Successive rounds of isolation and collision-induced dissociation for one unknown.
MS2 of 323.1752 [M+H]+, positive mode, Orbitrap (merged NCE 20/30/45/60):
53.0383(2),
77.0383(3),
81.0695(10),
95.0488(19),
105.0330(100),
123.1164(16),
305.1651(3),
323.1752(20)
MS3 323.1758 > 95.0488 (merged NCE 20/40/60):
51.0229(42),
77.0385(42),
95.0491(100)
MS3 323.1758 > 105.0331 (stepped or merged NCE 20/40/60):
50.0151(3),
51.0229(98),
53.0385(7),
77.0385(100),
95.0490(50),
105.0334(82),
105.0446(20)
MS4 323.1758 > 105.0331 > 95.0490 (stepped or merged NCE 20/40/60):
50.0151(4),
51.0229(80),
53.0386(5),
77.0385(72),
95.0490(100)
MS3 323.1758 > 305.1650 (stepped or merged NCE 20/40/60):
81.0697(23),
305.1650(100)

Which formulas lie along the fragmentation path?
C20H23N2O2+ -(C14H16N2O)-> C6H7O+
C20H23N2O2+ -(C13H18N2O)-> C7H5O+
C20H23N2O2+ -(H2O)-> C20H21N2O+
1. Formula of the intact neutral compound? C20H22N2O2
2. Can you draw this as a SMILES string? CC1CN(C(=O)c2ccccc2)C(C)CN1C(=O)c1ccccc1
